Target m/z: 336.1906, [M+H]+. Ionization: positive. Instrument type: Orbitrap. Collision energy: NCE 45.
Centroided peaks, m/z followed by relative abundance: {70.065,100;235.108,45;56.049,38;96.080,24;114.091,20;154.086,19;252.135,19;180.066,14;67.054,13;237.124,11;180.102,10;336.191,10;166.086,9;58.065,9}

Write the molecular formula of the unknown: C17H25N3O4
Which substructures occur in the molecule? methoxy, tertiary amine, urea, benzene ring
Molecular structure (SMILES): COc1cc(NC(=O)NC2CN(C3CCOCC3)C2)cc(OC)c1
